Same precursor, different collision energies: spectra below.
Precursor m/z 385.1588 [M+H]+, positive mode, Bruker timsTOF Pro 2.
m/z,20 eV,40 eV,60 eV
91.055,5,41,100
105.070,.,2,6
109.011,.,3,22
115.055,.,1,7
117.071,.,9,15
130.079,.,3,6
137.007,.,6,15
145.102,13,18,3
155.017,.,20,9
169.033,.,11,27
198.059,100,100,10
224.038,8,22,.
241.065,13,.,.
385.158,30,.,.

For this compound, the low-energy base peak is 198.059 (C9H12NO2S+) and the high-energy base peak is 91.055 (C7H7+).
Product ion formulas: 224.038 C10H10NO3S+; 198.059 C9H12NO2S+; 169.033 C8H9O2S+; 155.017 C7H7O2S+; 145.102 C11H13+; 137.007 C7H5OS+; 117.071 C9H9+; 109.011 C6H5S+. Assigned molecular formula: C21H24N2O3S. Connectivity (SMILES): O=C(NC(Cc1ccccc1)C1CC1)N1CCS(=O)(=O)c2ccccc2C1.
